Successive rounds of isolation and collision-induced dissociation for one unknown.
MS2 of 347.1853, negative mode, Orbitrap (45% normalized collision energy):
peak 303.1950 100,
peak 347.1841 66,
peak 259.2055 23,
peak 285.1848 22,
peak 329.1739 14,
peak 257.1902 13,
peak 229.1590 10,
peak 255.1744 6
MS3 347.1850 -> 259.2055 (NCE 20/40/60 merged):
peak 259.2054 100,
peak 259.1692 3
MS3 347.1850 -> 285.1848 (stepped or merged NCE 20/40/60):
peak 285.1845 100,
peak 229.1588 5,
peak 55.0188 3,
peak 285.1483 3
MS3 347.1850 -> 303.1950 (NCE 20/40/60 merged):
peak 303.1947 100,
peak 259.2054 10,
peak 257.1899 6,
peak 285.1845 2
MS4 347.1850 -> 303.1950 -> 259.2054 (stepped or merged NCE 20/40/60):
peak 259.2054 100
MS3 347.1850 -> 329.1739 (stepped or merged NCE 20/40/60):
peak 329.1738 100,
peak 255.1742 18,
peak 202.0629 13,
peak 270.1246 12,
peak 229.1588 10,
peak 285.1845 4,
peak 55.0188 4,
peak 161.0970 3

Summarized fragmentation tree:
C20H27O5- -(C2O4)-> C18H27O-
C20H27O5- -(CH2O3)-> C19H25O2-
C20H27O5- -(CO2)-> C19H27O3- -(CO2)-> C18H27O-
C20H27O5- -(H2O)-> C20H25O4-
Adduct: [M-H]-
Formula: C20H28O5
Np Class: Terpenoids > Diterpenoids > Gibberellins
Smiles: C=C1CC23CC1CCC2C1(C)CCC(O)C(C)(C(=O)O)C1C3C(=O)O
Name: Gibberellin A14
